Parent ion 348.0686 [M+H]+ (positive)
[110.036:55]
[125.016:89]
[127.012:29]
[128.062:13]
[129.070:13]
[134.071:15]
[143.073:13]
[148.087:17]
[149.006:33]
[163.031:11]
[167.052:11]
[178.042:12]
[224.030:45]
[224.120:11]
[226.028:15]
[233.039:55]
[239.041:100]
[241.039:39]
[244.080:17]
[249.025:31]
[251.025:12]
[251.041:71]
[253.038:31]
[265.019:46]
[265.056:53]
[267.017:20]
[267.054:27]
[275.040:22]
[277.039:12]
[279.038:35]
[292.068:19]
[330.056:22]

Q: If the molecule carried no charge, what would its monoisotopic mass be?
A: 347.0608
Q: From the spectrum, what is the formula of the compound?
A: C15H14ClN5OS
Q: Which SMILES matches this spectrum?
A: Cc1n[nH]nc1C(=O)Nc1nc(C)c(Cc2ccccc2Cl)s1
Q: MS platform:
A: Bruker timsTOF Pro 2
Q: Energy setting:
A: 40 eV
Q: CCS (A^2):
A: 181.2
